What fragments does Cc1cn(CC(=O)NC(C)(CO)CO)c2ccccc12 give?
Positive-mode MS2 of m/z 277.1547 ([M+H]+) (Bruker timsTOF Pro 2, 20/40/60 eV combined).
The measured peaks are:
91.055 3
115.055 6
127.055 3
128.051 4
143.073 12
144.081 100
189.103 3
259.145 14
277.155 6
